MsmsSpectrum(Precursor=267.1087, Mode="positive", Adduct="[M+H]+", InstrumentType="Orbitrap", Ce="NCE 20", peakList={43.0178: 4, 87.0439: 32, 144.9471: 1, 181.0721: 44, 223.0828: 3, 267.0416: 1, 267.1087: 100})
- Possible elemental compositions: C11H14N4O4 (-0.3 ppm), C11H20ClFN2S (-2.1 ppm), C13H21Cl2F (+3.7 ppm), C6H14F4N4O3 (+4.6 ppm); 9 CHNOPSFCl formulas within 5 ppm
- What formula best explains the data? C11H14N4O4
- Major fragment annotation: 181.0721 C7H9N4O2+; 87.0439 C4H7O2+; 43.0178 C2H3O+
- Note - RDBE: 7
- Class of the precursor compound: Purines and purine derivatives
- What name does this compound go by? Doxofylline
- Candidate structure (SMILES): Cn1c(=O)c2c(ncn2CC2OCCO2)n(C)c1=O
